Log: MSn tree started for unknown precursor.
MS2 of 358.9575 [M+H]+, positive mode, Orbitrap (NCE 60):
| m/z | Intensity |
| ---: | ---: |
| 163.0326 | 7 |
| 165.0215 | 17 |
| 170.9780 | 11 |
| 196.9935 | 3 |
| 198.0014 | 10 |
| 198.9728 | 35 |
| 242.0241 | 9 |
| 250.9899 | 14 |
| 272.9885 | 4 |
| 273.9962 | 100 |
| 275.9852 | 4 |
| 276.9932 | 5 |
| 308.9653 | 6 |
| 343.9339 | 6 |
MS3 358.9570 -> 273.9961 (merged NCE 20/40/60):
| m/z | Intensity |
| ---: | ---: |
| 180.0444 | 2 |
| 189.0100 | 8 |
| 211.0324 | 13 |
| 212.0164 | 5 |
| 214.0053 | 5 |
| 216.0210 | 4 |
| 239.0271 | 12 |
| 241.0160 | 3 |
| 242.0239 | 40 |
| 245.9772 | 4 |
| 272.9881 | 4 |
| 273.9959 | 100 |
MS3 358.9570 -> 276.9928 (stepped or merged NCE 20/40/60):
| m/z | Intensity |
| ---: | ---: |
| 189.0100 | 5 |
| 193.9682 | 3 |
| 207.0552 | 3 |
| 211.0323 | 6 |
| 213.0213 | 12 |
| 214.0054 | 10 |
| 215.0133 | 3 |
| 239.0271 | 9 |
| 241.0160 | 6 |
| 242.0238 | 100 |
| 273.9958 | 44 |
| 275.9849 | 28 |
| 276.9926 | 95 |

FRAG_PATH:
C14H10Cl3N2OS+ -(CH3Cl2)-> C13H7ClN2OS+
C14H10Cl3N2OS+ -(CH3ClS)-> C13H7Cl2N2O+
1. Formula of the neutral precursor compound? C14H9Cl3N2OS
2. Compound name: Triclabendazole
3. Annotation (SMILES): CSc1nc2cc(Oc3cccc(Cl)c3Cl)c(Cl)cc2[nH]1
